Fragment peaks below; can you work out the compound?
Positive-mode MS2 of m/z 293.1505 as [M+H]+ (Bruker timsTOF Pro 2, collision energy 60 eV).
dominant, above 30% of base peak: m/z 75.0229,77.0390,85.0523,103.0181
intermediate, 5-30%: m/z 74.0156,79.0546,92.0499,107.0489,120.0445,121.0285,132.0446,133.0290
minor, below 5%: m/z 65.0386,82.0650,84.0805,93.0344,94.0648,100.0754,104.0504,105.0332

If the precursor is [M+H]+, then M = 293.1505 - 1.0073 = 292.1432 Da.
Neutral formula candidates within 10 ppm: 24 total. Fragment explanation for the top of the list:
C15H20N2O4 +3.1 ppm, 100%
C13H17FN6O -5.4 ppm, 98%
C15H21ClN4 -7.7 ppm, 100%
C15H20N2O4 or C15H21ClN4? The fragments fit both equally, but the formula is C15H20N2O4 (+3.1 ppm, RDBE 7).
Fragment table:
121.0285 C7H5O2+, loss of C8H16N2O2
107.0489 C7H7O+, loss of C8H14N2O3
103.0181 C7H3O+, loss of C8H18N2O3
85.0523 C4H7NO+, loss of C11H14NO3
79.0546 C6H7+, loss of C9H14N2O4
77.0390 C6H5+, loss of C9H16N2O4; phenyl
75.0229 C6H3+, loss of C9H18N2O4
Fragment-to-structure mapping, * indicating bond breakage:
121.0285 *Oc1ccc(C(*)=O)cc1
107.0489 *COc1ccc(*)cc1
103.0181 *C(=O)c1ccc(*)cc1
79.0546 *c1ccc(*)cc1
The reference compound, CC1CCOCCN1C(=O)COc1ccc(C(N)=O)cc1, has the formula C15H20N2O4.
